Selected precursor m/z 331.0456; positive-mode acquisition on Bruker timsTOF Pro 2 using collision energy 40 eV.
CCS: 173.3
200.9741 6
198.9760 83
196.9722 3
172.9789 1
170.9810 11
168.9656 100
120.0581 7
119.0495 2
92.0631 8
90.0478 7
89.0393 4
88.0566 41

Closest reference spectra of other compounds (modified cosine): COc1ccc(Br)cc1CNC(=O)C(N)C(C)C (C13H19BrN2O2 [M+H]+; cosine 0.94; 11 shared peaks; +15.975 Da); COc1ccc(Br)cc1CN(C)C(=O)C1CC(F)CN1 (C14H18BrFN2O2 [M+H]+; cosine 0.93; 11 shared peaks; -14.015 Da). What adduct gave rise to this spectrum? [M+H]+. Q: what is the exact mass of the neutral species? 330.0379. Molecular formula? C13H16BrFN2O2. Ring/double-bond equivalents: 6. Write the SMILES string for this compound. O=C(NCc1cc(Br)ccc1OC)C1CC(F)CN1.
